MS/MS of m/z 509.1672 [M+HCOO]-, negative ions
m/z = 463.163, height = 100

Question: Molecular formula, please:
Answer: C24H24N4O6
Question: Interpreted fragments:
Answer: 463.163 C24H23N4O6-
Question: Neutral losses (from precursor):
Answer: CH2O2 (formic acid from the adduct) to 463.163
Question: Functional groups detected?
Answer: amide; benzene ring; piperidine; pyrimidine
Question: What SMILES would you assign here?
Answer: CCn1c(=O)[nH]c2cc(C(=O)N3CCC(C(=O)Nc4ccc5c(c4)OCO5)CC3)ccc2c1=O
Question: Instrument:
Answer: Orbitrap ID-X
Question: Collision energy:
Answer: NCE 20%
